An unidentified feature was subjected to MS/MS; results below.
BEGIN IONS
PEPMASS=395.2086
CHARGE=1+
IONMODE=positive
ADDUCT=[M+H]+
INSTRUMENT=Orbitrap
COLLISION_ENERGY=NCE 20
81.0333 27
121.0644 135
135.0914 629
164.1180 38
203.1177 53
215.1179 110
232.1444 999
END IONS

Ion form [M+H]+; neutral M computed as 395.2086 - 1.0073 = 394.2013.
Mass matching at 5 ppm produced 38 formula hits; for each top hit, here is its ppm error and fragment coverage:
C15H26N10OS +0.4 ppm, 100%
C19H27FN4O4 -0.8 ppm, 100%
C22H26N4O3 +2.1 ppm, 100%
Equal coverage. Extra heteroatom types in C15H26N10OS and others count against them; C22H26N4O3 stands (+2.1 ppm, RDBE 12).
MS2 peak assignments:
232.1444 C13H18N3O+, loss of C9H9NO2
215.1179 C13H15N2O+, loss of C9H12N2O2
203.1177 C12H15N2O+, loss of C10H12N2O2
164.1180 C9H14N3+, loss of C13H13NO3
135.0914 C8H11N2+, loss of C14H16N2O3
121.0644 C8H9O+, loss of C14H18N4O2; methoxybenzyl
Annotation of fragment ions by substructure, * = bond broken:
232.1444 *N(Cc1ccco1)Cc1nn(C)c2c1CCC2
164.1180 *CN(*)Cc1nn(C)c2c1CCC2
135.0914 *Cc1nn(C)c2c1CCC2
121.0644 *Cc1ccc(OC)cc1
Match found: C22H26N4O3 / COc1ccc(CNC(=O)N(Cc2ccco2)Cc2nn(C)c3c2CCC3)cc1
